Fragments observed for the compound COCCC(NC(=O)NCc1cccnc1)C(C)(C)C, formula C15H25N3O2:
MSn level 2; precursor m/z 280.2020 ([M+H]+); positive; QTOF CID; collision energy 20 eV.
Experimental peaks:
Large, over 30%: 248.1760; 109.0764; 97.1016; 146.1543; 280.2022. Medium, 5 to 30%: 152.0822; 92.0501; 135.0557; 86.0970. Small, up to 5%: 129.1278; 69.0703.
